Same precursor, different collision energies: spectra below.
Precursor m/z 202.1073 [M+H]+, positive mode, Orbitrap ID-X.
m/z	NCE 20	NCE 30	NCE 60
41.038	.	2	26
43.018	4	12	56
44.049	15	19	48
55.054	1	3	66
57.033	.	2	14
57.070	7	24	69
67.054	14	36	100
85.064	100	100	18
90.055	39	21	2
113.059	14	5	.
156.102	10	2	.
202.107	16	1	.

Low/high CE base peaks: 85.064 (C5H9O+) / 67.054 (C5H7+).
- Which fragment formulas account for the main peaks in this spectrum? 113.059 C6H9O2+, 90.055 C3H8NO2+, 85.064 C5H9O+, 67.054 C5H7+, 57.070 C4H9+, 57.033 C3H5O+, 55.054 C4H7+, 44.049 C2H6N+
- Which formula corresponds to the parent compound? C9H15NO4
- Which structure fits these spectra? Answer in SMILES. CC(NC(=O)C1CCOCC1)C(=O)O
